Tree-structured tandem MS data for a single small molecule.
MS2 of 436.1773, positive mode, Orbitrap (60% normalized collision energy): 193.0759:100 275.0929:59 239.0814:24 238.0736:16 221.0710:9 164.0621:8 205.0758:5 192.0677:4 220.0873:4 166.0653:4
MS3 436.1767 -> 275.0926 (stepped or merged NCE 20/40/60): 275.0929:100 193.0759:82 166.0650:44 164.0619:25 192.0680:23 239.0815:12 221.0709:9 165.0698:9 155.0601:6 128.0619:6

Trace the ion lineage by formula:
C26H22N5O2+ -(C10H11NO)-> C16H11N4O+
ADDUCT	[M+H]+
FORMULA	C26H21N5O2
SMILES	O=C(Cn1ncn2nc(-c3cccc4ccccc34)cc2c1=O)N1CCCc2ccccc21
